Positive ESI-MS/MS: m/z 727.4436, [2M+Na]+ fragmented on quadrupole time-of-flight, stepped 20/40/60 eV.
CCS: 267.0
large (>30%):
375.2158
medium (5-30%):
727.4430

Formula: C21H28N4O
Fragments: 375.2158 C21H28N4NaO+
Rdbe: 10
